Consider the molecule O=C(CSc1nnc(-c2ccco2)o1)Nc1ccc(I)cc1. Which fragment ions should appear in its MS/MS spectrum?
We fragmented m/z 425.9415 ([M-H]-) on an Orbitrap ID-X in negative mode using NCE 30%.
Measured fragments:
strong (>30%): 166.9912 242.9415 351.9580
medium (5-30%): 41.9980 57.9751 79.0183 107.0244 115.9805 126.9047 135.0193 150.0300 151.0140 316.9247
weak (<5%): 283.9316
